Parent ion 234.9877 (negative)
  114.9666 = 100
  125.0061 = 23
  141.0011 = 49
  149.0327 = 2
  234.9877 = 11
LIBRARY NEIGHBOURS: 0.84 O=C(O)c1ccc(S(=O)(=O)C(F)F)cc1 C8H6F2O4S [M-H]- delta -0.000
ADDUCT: [M-H]-
FORMULA: C8H6F2O4S
FRAGMENTS: 141.0011 C6H5O2S-, 125.0061 C6H5OS-, 114.9666 CHF2O2S-
SMILES: O=C(O)c1cccc(S(=O)(=O)C(F)F)c1
NAME: 3-difluoromethanesulfonylbenzoic acid
INSTRUMENT: Orbitrap ID-X
COLLISION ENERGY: NCE 20
